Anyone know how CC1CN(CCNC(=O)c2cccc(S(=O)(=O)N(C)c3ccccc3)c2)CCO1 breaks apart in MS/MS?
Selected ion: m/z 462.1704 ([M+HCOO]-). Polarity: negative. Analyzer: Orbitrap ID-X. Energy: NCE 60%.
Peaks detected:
44.9977 71
63.9619 7 O2S-
64.9697 3 HO2S-
106.0657 100 C7H8N-
120.0449 2 C7H6NO-
139.9931 7
146.0604 4 C9H8NO-
170.0275 9 C7H8NO2S-
196.0070 2 C8H6NO3S-
246.1367 8
278.1261 4
